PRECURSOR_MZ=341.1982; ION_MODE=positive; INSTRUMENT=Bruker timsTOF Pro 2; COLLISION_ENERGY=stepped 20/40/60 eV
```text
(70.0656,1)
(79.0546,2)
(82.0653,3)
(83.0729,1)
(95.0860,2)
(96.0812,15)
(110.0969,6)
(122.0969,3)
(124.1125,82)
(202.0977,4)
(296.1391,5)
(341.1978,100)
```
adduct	[M+H]+
formula	C19H24N4O2
precursor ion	C19H25N4O2+
smiles	c1(C23CCCN(CCC2)C3)nc(-c2cccc(C(=O)N(C)C)c2)no1
